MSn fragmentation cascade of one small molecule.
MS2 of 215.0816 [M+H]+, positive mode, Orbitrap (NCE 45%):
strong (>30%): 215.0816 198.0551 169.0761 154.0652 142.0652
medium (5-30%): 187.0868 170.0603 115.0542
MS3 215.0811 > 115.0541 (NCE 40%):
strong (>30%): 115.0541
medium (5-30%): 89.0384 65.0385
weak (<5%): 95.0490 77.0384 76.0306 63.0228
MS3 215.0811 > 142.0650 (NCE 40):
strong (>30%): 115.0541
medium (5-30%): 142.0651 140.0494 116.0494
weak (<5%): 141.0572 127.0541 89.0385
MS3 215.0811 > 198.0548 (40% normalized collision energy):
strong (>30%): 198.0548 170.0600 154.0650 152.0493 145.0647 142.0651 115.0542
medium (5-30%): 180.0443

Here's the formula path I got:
C12H11N2O2+ -(H3N)-> C12H8NO2+
FORMULA: C12H10N2O2
SMILES: Nc1ncc(C(=O)O)cc1-c1ccccc1
